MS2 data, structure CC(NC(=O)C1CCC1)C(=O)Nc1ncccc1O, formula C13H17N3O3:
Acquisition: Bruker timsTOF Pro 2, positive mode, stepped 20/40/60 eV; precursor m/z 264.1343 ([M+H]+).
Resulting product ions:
**large (> 30 %)** 111.056 [C5H7N2O+]
**medium (5–30 %)** 126.092 [C7H12NO+] 246.125 [C13H16N3O2+] 154.087 [C8H12NO2+] 94.029 [C5H4NO+] 264.134 [C13H18N3O3+]
**small (≤ 5 %)** 93.045 [C5H5N2+] 137.071 [C7H9N2O+] 83.049 [C5H7O+]
